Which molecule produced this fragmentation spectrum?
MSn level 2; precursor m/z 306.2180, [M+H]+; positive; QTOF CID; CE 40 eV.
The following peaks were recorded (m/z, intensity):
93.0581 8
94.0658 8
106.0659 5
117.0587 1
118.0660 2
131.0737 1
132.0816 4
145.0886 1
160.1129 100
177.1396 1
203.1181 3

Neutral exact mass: 305.2103. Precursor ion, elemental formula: C17H28N3O2+. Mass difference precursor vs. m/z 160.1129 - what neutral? C6H14N2O2. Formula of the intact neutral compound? C17H27N3O2. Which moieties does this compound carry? alcohol, urea, pyridine. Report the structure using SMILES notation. CC(C)C(CO)NC(=O)NC(c1ccccn1)C1CCCC1. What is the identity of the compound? 1-[cyclopentyl(pyridin-2-yl)methyl]-3-[(2S)-1-hydroxy-3-methylbutan-2-yl]urea.
